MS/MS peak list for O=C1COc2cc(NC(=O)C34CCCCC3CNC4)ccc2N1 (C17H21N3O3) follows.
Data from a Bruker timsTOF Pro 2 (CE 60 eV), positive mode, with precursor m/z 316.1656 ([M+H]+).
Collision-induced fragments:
      m/z      Int.     label
=============================
  67.0546         4     C5H7+
  77.0387         6     C6H5+
  79.0543        17     C6H7+
  81.0702        17     C6H9+
  82.0655         3    C5H8N+
  91.0545        10     C7H7+
  93.0699        11     C7H9+
  95.0858       100    C7H11+
 105.0704         3     C8H9+
 107.0861         7    C8H11+
 122.0970         3   C8H12N+
 124.1126        55   C8H14N+
 135.0554         2  C7H7N2O+
Ion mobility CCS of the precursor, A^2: 184.1
